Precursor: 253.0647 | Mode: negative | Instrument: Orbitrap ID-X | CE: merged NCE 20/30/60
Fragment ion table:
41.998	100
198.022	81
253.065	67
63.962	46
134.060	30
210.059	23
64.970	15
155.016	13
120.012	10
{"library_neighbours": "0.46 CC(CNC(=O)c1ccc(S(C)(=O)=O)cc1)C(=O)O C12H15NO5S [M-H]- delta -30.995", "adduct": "[M-H]-", "neutral_mass": "254.0725", "candidate_formulas": "C10H16ClFO4 (-0.5 ppm), C12H7FN6 (+1.4 ppm), C11H14N2O3S (-2.1 ppm), C13H15ClO3 (+4.0 ppm), C19H10O (-4.7 ppm); 14 CHNOPSFCl formulas within 5 ppm", "formula": "C11H14N2O3S", "fragments": "210.059 C10H12NO2S-; 198.022 C8H8NO3S-; 155.016 C7H7O2S-; 134.060 C8H8NO-; 120.012 C3H6NO2S-; 64.970 HO2S-; 63.962 O2S-; 41.998 CNO-", "neutral_losses": "CHNO (isocyanic acid) to 210.059", "diagnostic_ions": "41.998 = cyanate", "smiles": "N(C1CC1)S(=O)(=O)c1ccc(C)c(C(N)=O)c1"}
